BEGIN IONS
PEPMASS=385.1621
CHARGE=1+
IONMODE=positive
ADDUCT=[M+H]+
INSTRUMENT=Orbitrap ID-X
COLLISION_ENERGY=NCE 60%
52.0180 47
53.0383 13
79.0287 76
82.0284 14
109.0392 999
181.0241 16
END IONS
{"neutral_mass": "384.1546", "candidate_formulas": "C18H20N6O4 (+0.6 ppm), C17H30ClFO4S (+2.8 ppm), C10H24F4N6O3S (-4.8 ppm); 54 CHNOPSFCl formulas within 5 ppm", "formula": "C18H20N6O4", "fragments": "109.0392 C5H5N2O+, 79.0287 C4H3N2+, 52.0180 C3H2N+", "smiles": "Cn1cc(C(=O)NCC2CCN(C(=O)c3ncoc3-c3ccon3)CC2)cn1"}
